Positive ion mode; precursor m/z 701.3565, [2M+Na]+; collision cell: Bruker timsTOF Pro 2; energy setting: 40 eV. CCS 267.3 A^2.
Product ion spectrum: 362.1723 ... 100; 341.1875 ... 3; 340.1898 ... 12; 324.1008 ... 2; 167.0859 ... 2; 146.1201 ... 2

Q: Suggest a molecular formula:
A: C21H25NO3
Q: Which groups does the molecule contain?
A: amide, benzene ring, morpholine
Q: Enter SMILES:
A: CCOCC1CN(C(=O)C(c2ccccc2)c2ccccc2)CCO1
